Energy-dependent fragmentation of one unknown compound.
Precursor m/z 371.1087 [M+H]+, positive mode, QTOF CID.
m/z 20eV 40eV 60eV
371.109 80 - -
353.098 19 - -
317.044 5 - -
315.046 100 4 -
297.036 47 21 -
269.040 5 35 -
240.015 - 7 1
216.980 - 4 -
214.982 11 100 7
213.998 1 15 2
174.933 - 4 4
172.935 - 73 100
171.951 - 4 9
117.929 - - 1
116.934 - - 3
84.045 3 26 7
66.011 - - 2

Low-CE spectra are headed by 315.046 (C11H16BrN4O2+); high-CE spectra are headed by 172.935 (C4H2BrN2O+).
{"fragments": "353.098 C15H22BrN4O+, 315.046 C11H16BrN4O2+, 297.036 C11H14BrN4O+, 269.040 C10H14BrN4+, 214.982 C7H8BrN2O+, 213.998 C7H9BrN3+, 172.935 C4H2BrN2O+, 84.045 C4H6NO+", "formula": "C15H23BrN4O2", "smiles": "CC(C)n1cc(Br)c(C(=O)NC2CCN(C(C)(C)C)C2=O)n1"}
